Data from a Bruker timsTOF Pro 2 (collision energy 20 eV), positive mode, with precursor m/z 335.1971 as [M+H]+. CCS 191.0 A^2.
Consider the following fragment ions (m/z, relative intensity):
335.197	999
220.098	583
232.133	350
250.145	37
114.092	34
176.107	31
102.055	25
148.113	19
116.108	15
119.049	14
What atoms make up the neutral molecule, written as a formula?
C18H26N2O4
Groups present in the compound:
carboxylic acid, amide, tertiary amine, benzene ring, morpholine
SMILES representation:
CC1CN(Cc2ccc(C(=O)N(C)C(C)C(=O)O)cc2)CC(C)O1
